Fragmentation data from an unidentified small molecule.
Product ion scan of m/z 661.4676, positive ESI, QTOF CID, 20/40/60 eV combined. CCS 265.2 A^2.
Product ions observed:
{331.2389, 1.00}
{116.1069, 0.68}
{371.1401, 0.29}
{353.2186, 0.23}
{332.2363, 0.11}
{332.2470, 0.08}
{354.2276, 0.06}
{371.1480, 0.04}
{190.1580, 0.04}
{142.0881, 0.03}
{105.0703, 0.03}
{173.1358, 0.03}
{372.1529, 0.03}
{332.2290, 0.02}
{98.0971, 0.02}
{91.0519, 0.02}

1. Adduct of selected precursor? [2M+H]+
2. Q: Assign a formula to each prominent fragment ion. 142.0881 C7H12NO2+; 116.1069 C6H14NO+
3. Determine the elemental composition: C20H30N2O2
4. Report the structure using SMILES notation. CC(NC(=O)NCCC1CCOC1)C1(c2ccccc2)CCCC1
